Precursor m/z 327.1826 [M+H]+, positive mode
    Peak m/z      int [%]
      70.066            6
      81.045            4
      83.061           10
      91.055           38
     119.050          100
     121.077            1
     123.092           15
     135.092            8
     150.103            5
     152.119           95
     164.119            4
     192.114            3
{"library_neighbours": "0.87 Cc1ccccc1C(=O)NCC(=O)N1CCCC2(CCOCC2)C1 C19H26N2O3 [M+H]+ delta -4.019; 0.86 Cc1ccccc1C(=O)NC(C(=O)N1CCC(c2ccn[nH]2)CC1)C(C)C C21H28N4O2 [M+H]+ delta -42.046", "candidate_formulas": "C18H22N4O2 (+3.2 ppm), C14H27FO7 (+3.8 ppm), C18H30OS2 (+4.6 ppm), C13H23ClN8 (+5.8 ppm); 32 CHNOPSFCl formulas within 10 ppm", "formula": "C18H22N4O2", "precursor_ion": "C18H23N4O2+", "name": "2-methyl-N-{2-oxo-2-[3-(1H-pyrazol-5-yl)piperidin-1-yl]ethyl}benzamide", "smiles": "Cc1ccccc1C(=O)NCC(=O)N1CCCC(c2ccn[nH]2)C1", "instrument": "Bruker timsTOF Pro 2", "collision_energy": "40 eV", "ccs": "175.7"}
